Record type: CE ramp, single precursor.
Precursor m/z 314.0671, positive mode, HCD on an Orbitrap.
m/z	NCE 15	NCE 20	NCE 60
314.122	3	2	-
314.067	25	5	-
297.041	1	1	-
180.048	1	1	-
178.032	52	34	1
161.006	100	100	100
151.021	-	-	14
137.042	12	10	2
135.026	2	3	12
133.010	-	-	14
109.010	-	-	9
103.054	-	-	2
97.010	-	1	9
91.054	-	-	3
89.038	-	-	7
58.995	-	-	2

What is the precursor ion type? [M+H]+. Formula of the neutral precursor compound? C17H15NOS2. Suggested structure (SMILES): O=C(NCC1(c2ccsc2)CC1)c1cc2ccccc2s1.
